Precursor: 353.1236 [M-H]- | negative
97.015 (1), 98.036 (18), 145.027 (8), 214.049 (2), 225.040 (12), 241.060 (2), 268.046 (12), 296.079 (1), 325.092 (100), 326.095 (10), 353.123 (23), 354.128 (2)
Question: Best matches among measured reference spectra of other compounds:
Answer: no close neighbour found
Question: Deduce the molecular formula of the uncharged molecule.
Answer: C16H17F3N4O2
Question: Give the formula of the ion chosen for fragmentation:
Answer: C16H16F3N4O2-
Question: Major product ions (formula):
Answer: 325.092 C14H12F3N4O2-; 145.027 C7H4F3-; 98.036 C3H4N3O-
Question: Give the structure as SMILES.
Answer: Cn1cnn(CC(=O)NC2(c3cccc(C(F)(F)F)c3)CCC2)c1=O
Question: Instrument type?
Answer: Bruker timsTOF Pro 2
Question: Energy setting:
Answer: 20/40/60 eV combined
Question: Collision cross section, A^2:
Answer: 178.7
